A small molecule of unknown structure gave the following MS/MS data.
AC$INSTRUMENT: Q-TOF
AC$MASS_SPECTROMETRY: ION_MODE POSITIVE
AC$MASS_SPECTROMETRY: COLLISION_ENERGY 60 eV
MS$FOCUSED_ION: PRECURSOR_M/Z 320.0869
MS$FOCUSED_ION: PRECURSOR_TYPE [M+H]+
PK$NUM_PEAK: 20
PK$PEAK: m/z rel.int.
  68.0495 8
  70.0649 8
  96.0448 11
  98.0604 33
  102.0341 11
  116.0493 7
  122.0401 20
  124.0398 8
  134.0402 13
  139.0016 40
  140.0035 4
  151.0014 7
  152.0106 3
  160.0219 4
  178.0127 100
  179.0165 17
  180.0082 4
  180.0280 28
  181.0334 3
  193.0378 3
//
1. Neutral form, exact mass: 319.0791
2. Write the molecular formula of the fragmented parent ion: C15H15FN3O2S+
3. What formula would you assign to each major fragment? 180.0280 C9H7FNS+, 178.0127 C9H5FNS+, 98.0604 C5H8NO+
4. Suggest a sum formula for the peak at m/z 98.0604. C5H8NO+
5. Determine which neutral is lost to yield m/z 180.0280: C6H8N2O2
6. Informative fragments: 70.0649 = pyrrolinium (proline/pyrrolidine immonium)
7. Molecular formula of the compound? C15H14FN3O2S
8. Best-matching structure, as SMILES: NC(=O)C1CCN(C(=O)c2cnc(-c3ccccc3F)s2)C1
